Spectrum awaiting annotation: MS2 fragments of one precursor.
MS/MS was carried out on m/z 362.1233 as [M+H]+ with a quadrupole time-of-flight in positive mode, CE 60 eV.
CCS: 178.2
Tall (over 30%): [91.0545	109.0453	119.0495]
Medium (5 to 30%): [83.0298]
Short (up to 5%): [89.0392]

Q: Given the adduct [M+H]+, what is the neutral mass? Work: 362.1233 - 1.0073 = 361.1160 Da.
Got 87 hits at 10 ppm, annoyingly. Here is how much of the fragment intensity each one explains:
C14H15F4N5O2 -0.5 ppm, 100%
C19H18ClF2N3 +0.8 ppm, 100%
C19H20FNO3S +3.4 ppm, 100%
No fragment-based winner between C19H20FNO3S and C14H15F4N5O2; C19H20FNO3S is assigned (+3.4 ppm, RDBE 10).
Main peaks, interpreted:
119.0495 C8H7O+, loss of C11H14FNO2S
109.0453 C7H6F+, loss of C12H15NO3S; fluorobenzyl
91.0545 C7H7+, loss of C12H14FNO3S; benzyl/tropylium
Substructures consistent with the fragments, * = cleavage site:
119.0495 *C(=O)c1ccccc1C
109.0453 *Cc1ccccc1F
91.0545 *c1ccccc1C
Compound: Cc1ccccc1C(=O)N(Cc1ccccc1F)C1CCS(=O)(=O)C1; Formula: C19H20FNO3S
